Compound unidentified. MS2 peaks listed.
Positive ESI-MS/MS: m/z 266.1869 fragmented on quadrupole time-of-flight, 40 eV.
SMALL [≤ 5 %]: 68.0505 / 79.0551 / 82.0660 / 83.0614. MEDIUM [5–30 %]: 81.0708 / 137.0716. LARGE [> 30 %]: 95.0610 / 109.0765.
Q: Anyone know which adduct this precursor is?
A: [M+H]+
Q: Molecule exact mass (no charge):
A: 265.1790
Q: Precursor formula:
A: C14H24N3O2+
Q: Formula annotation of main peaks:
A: 137.0716 C7H9N2O+; 109.0765 C6H9N2+; 95.0610 C5H7N2+
Q: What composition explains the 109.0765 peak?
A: C6H9N2+
Q: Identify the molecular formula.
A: C14H23N3O2
Q: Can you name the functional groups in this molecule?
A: amide; alcohol; pyrazole
Q: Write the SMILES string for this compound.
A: CN(C(=O)CCc1ccn(C)n1)C1CCC(O)CC1
